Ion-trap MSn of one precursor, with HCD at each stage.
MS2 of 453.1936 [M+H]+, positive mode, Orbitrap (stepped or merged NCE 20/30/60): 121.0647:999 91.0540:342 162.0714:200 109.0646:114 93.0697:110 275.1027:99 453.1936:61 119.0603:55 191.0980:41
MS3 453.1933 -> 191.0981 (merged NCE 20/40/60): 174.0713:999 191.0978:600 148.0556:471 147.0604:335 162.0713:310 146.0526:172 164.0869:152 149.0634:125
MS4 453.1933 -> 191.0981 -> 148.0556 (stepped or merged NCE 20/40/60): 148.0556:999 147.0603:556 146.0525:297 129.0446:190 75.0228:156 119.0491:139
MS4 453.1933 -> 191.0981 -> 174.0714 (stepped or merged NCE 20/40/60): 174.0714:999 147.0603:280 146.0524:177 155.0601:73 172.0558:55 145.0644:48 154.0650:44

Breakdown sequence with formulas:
C24H26FN4O4+ -(C13H14N2O4)-> C11H12FN2+ -(C2H5N)-> C9H7FN+
C24H26FN4O4+ -(C13H14N2O4)-> C11H12FN2+ -(H3N)-> C11H9FN+
Q: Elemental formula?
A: C24H25FN4O4
Q: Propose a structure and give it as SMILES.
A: c1[nH]c2ccc(F)cc2c1CCNC(=O)CCC1NC(=O)N(Cc2ccccc2OC)C1=O
